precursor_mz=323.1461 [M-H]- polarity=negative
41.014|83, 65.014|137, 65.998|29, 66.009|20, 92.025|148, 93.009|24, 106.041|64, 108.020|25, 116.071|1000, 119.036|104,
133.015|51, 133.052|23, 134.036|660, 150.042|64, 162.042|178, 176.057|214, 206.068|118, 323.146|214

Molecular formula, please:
C13H20N6O4
Annotated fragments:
206.068 C8H8N5O2-, 176.057 C7H6N5O-, 162.042 C6H4N5O-, 150.042 C5H4N5O-, 134.036 C6H4N3O-, 133.015 C5HN4O-, 119.036 C5H3N4-, 116.071 C5H10NO2-
What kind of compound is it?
Amino acids, peptides, and analogues
Structure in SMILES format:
CC(C)C(N)C(=O)OCCOCn1cnc2c(=O)nc(N)[nH]c21
Which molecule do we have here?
Valacyclovir
Instrument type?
Orbitrap ID-X, MSn scans merged into one pseudo-MS2
CE:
NCE 20/30/40/60 merged
